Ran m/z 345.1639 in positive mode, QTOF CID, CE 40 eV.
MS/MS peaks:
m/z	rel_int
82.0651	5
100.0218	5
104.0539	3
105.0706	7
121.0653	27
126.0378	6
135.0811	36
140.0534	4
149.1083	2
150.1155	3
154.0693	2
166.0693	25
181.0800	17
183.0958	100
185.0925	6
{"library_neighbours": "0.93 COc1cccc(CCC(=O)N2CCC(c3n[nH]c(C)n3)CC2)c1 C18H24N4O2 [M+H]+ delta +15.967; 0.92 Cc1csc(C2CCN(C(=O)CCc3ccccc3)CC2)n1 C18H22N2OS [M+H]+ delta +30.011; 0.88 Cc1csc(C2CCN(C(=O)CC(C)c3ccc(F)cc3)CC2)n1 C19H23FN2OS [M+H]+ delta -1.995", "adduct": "[M+H]+", "formula": "C19H24N2O2S", "smiles": "COc1cccc(CCC(=O)N2CCC(c3nc(C)cs3)CC2)c1", "name": "3-(3-methoxyphenyl)-1-[4-(4-methyl-1,3-thiazol-2-yl)piperidin-1-yl]propan-1-one"}
